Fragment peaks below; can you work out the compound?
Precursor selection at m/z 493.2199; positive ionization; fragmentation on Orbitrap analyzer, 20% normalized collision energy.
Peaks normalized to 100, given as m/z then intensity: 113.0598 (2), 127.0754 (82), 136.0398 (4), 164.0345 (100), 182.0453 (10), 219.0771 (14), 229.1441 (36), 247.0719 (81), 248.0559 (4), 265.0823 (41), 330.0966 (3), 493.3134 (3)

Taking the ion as [M+H]+, the neutral mass is 493.2199 - 1.0073 = 492.2126 Da.
Of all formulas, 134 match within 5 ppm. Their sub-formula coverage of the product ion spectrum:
C16H30FN10O5P +0.8 ppm, 100%
C25H28N6O5 +1.0 ppm, 100%
C22H29FN6O6 -1.3 ppm, 100%
C24H32N2O9 +3.7 ppm, 100%
Candidates C24H32N2O9 and C25H28N6O5 explain the spectrum equally; C24H32N2O9 is correct (+3.7 ppm, RDBE 10).
Explained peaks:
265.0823 C12H13N2O5+, loss of C12H20O4
248.0559 C12H10NO5+, loss of C12H23NO4
247.0719 C12H11N2O4+, loss of C12H22O5
229.1441 C12H21O4+, loss of C12H12N2O5
219.0771 C11H11N2O3+, loss of C13H22O6
164.0345 C8H6NO3+, loss of C16H27NO6
127.0754 C7H11O2+, loss of C17H22N2O7
Fragment-to-structure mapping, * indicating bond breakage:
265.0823 *OC(=O)C(=CC)NC(=O)c1cccc(NC=O)c1O
247.0719 *C(=O)C(=CC)NC(=O)c1cccc(NC=O)c1O
229.1441 *C(C)C(OC(=O)C(C)CC)C(CC)C(=O)O
219.0771 *C(=CC)NC(=O)c1cccc(NC=O)c1O
What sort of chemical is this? Benzoic acids and derivatives
Best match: 2-ethyl-4-[(z)-2-[(3-formamido-2-hydroxybenzoyl)amino]but-2-enoyl]oxy-3-(2-methylbutanoyloxy)pentanoic acid (C24H32N2O9), SMILES CC=C(NC(=O)c1cccc(NC=O)c1O)C(=O)OC(C)C(OC(=O)C(C)CC)C(CC)C(=O)O
